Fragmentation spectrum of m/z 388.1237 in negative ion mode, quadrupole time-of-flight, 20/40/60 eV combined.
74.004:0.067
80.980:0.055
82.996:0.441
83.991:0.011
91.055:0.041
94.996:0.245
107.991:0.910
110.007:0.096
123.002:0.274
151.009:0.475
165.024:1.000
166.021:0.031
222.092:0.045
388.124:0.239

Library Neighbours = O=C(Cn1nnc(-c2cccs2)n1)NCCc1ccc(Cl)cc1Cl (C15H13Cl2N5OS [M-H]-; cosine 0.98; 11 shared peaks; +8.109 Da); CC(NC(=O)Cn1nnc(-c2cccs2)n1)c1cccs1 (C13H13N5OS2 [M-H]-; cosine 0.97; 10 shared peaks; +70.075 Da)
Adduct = [M-H]-
Neutral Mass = 389.1310
Candidate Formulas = C21H19N5OS (-0.1 ppm), C18H20FN5O2S (-3.1 ppm), C16H23NO10 (-3.1 ppm), C20H24ClN3OS (-4.8 ppm); 115 CHNOPSFCl formulas within 10 ppm
Formula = C21H19N5OS
Fragments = 222.092 C15H12NO-; 165.024 C6H5N4S-; 151.009 C5H3N4S-; 82.996 C4H3S-; 80.980 C4HS-
Groups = amide; benzene ring; thiophene
Smiles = O=C(Cn1nnc(-c2cccs2)n1)NC(Cc1ccccc1)c1ccccc1
